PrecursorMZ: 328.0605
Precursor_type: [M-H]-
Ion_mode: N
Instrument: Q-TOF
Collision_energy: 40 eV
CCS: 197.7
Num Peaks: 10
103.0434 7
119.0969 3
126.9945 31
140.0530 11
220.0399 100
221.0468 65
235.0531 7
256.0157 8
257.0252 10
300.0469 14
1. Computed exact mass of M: 329.0680
2. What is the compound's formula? C15H12ClN5O2
3. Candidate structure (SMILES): c1(-c2nnn[nH]2)cccc(NC(=O)c2ccc(OC)cc2Cl)c1
